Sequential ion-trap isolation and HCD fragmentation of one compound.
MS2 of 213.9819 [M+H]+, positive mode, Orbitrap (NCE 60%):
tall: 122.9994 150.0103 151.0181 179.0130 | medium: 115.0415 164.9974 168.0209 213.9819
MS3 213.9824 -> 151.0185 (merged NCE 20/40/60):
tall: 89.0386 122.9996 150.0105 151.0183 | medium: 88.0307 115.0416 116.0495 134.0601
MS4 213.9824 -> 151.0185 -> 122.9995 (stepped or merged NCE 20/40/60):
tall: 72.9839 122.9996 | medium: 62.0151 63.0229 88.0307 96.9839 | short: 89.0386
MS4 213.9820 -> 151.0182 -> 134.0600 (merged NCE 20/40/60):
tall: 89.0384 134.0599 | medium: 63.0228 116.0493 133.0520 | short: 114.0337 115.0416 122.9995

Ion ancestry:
C9H6Cl2NO+ -(CClO)-> C8H6ClN+ -(CH2N)-> C7H4Cl+
FORMULA	C9H5Cl2NO
CLASS	Organoheterocyclic compounds > Quinolines and derivatives > Haloquinolines
SMILES	c1ccnc2c(O)c(Cl)cc(Cl)c12
NAME	chloroxine
